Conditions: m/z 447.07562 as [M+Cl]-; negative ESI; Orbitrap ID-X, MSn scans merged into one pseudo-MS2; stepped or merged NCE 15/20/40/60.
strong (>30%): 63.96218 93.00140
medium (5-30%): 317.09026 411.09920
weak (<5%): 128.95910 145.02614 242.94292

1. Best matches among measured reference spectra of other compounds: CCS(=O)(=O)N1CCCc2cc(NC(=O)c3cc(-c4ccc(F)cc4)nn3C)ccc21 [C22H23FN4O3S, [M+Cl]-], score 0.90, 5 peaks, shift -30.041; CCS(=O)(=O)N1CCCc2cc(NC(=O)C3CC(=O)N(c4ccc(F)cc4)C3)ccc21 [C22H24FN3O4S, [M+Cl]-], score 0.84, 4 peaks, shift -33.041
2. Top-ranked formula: C19H19F3N2O3S
3. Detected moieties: amide, aniline nitrogen, sulfonamide, benzene ring, trifluoromethyl
4. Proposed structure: CCS(=O)(=O)N1CCCc2cc(NC(=O)c3ccccc3C(F)(F)F)ccc21
